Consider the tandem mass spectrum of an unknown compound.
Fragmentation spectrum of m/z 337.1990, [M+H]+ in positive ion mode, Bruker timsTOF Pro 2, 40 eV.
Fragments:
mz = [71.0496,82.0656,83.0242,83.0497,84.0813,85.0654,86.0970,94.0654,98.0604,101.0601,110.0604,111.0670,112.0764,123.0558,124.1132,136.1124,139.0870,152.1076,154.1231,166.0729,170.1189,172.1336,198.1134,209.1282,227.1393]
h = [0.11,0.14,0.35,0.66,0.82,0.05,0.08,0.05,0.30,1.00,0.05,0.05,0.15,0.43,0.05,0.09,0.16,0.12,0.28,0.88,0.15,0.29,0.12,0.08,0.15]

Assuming [M+H]+, what neutral mass results? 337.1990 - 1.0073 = 336.1917 Da.
Neutral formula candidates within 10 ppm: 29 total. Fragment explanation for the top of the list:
C15H24N6O3 +2.2 ppm, 100%
C13H29N4O4P -2.7 ppm, 94%
C10H22F2N10O -8.6 ppm, 85%
C13H23F3N6O +9.5 ppm, 87%
Of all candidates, C15H24N6O3 explains the product ions best (+2.2 ppm, RDBE 7).
Working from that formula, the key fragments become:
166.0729 C6H8N5O+, loss of C9H17NO2
123.0558 C6H7N2O+, loss of C9H18N4O2
101.0601 C5H9O2+, loss of C10H16N6O
84.0813 C5H10N+, loss of C10H15N5O3
83.0497 C5H7O+, loss of C10H18N6O2
Q: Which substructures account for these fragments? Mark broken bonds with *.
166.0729 *C(=O)NCc1nnnn1C1CC1
101.0601 *CC1(O*)CCOC1
83.0497 *CC1(*)CCOC1
Taken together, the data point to CC1(C)CN(C(=O)NCc2nnnn2C2CC2)CC2(CCOC2)O1 (C15H24N6O3).
